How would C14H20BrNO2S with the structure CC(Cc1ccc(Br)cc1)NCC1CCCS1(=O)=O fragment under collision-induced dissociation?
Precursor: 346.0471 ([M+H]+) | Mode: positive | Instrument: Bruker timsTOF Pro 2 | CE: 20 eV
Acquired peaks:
MZ = [150.0585,168.9648,196.9961,346.0472]
intensity = [935,388,1000,963]
assignment = ["C5H12NO2S+","C7H6Br+","C9H10Br+","C14H21BrNO2S+"]
